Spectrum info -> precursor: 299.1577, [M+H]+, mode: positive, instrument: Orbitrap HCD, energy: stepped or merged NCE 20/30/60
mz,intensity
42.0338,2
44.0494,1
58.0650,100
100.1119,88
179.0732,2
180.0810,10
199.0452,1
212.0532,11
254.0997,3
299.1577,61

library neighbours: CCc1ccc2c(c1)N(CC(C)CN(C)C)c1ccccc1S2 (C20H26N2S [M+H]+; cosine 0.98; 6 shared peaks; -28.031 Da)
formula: C18H22N2S
precursor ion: C18H23N2S+
fragments: 212.0532 C13H10NS+; 180.0810 C13H10N+; 100.1119 C6H14N+; 58.0650 C3H8N+
class: Organoheterocyclic compounds > Benzothiazines > Phenothiazines
groups: tertiary amine; aniline nitrogen; benzene ring
smiles: CC(CN(C)C)CN1c2ccccc2Sc2ccccc21
name: trimeprazine
